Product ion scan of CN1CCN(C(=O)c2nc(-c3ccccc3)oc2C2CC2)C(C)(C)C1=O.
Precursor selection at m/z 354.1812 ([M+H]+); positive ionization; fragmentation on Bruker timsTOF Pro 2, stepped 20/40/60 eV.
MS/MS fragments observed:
| m/z | rel. int. |
|---|---|
| 184.0765 | 100 |
| 268.1454 | 91 |
| 126.0919 | 86 |
| 354.1824 | 66 |
| 212.0719 | 54 |
| 255.1139 | 31 |
| 104.0501 | 18 |
| 326.1873 | 12 |
| 103.0546 | 11 |
| 336.1724 | 10 |
| 213.0711 | 10 |
| 129.0704 | 10 |
| 156.0813 | 9 |
| 211.0875 | 7 |
| 125.1076 | 6 |
| 116.0507 | 6 |
| 186.0920 | 6 |
| 270.1332 | 4 |
| 115.0548 | 4 |
